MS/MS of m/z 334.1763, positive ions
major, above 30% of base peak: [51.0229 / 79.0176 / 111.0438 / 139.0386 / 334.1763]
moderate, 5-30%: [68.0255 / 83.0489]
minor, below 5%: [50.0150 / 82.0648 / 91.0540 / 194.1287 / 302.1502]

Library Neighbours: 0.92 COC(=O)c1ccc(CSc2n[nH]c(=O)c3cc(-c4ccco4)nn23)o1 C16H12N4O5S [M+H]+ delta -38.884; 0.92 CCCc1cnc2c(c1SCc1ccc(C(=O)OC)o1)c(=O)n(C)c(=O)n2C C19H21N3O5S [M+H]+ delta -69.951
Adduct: [M+H]+
Formula: C17H23N3O4
Precursor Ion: C17H24N3O4+
Fragments: 139.0386 C7H7O3+; 111.0438 C6H7O2+; 79.0176 C5H3O+
Groups: ester, methoxy, tertiary amine, piperidine, furan
Smiles: COC(=O)c1ccc(CN2CCC(c3nnc(C(C)C)o3)CC2)o1
Instrument: Orbitrap ID-X, MSn scans merged into one pseudo-MS2
Collision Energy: stepped or merged NCE 20/30/40/60
